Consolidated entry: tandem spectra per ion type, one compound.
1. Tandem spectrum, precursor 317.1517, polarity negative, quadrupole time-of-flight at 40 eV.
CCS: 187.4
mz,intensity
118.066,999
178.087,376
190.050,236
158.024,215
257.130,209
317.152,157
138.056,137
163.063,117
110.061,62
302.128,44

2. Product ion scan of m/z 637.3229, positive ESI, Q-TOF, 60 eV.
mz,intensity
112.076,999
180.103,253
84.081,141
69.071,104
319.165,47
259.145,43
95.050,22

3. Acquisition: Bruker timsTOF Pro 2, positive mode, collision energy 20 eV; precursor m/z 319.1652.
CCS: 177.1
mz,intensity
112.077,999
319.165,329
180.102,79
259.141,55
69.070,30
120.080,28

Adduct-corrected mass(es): 318.1590 from 317.1517 as [M-H]-; 318.1578 from 637.3229 as [2M+H]+; 318.1579 from 319.1652 as [M+H]+.
{"formula": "C17H22N2O4", "fragments": "from the [M+H]+ precursor, 180.102 C10H14NO2+, 112.077 C6H10NO+, 69.070 C5H9+", "smiles": "COC(=O)C(C)c1ccc(NC(=O)C2CCCCC(=O)N2)cc1"}
